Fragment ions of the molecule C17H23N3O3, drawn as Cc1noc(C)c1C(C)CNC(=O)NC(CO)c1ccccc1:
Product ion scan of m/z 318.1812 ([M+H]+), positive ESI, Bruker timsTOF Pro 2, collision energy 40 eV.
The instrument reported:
m/z 181.097 = 369 C9H13N2O2+ | 138.092 = 472 C8H12NO+ | 121.065 = 549 C8H9O+ | 120.081 = 149 C8H10N+ | 103.055 = 1000 C8H7+ | 96.082 = 264 C6H10N+ | 79.055 = 118 C6H7+ | 77.039 = 113 C6H5+.
Ion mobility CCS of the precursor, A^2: 168.8
